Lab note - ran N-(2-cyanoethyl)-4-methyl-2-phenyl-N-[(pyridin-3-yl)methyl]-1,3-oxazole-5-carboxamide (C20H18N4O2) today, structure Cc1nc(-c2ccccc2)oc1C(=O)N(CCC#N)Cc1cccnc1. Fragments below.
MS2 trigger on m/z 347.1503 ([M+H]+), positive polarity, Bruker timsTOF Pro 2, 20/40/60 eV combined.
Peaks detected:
- Abundant (30-100%): 347.1516; 130.0655
- Less abundant (5-30%): 92.0499; 158.0604; 186.0552; 104.0499; 251.1186
- Low abundance (0-5%): 105.0380; 294.1244; 94.0650; 120.0813
